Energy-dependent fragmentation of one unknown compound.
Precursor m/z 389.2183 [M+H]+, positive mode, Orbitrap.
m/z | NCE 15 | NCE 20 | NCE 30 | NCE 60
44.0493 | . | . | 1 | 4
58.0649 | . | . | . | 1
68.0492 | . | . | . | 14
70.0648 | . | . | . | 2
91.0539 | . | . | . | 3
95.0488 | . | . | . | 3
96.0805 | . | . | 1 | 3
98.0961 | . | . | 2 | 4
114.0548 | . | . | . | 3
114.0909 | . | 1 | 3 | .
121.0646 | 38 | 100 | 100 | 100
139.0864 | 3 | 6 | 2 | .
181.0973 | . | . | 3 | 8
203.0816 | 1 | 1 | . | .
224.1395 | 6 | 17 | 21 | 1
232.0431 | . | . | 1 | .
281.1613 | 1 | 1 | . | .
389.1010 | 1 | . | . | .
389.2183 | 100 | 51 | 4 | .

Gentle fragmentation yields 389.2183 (C20H29N4O4+) as the main ion, while stronger fragmentation makes 121.0646 (C8H9O+) the main ion.
Question: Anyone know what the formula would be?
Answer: C20H28N4O4
Question: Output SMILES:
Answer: COc1ccc(CNC(=O)CN2CCC(N3C(=O)OC4CNCC43)CC2)cc1
